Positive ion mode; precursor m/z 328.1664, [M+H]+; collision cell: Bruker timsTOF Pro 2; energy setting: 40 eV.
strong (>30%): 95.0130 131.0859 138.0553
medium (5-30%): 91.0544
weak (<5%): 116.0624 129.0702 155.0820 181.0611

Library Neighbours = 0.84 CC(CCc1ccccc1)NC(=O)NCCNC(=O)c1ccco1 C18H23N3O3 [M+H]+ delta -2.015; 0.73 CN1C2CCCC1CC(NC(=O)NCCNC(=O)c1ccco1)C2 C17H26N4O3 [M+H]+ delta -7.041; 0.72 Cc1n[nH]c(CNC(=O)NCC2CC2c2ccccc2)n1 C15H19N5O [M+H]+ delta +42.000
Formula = C18H21N3O3
Groups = amide, urea, benzene ring, furan
Smiles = O=C(NCCNC(=O)c1ccco1)NCC1CC1c1ccccc1
